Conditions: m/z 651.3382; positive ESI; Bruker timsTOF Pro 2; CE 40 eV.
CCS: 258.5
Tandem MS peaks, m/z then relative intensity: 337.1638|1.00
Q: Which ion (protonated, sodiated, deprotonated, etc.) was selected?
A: [2M+Na]+
Q: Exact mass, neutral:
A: 314.1743
Q: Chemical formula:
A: C17H22N4O2
Q: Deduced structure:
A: n1c(OC)c(NC(=O)NC2CCCc3ccccc3C2)cn1C
